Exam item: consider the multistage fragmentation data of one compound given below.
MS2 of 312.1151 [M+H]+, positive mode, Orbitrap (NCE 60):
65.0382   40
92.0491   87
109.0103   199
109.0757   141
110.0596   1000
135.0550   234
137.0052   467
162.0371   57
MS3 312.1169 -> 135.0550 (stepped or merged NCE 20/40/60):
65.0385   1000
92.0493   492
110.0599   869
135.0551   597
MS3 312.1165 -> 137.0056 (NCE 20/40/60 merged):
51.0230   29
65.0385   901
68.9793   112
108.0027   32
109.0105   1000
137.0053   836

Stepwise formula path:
C17H18N3OS+ -(C10H11NS)-> C7H7N2O+
C17H18N3OS+ -(C10H13N3)-> C7H5OS+
formula: C17H17N3OS
name: EiM08-39258
smiles: O=C(CC(c1ccsc1)n1cccc1)NCc1ccccn1
